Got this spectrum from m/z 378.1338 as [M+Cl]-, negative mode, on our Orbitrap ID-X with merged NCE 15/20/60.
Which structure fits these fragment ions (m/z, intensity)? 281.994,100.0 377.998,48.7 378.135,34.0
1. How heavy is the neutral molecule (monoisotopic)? 343.1644
2. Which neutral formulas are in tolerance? C17H21N5O3 (-0.1 ppm), C13H25F3N3O2P (+2.2 ppm), C14H28ClF2N3S (-4.8 ppm); 21 CHNOPSFCl formulas within 5 ppm
3. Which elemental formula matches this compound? C17H21N5O3
4. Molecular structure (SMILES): C(=O)(NCCNc1cc(NCC)nc(C)n1)c1ccc2c(c1)OCO2
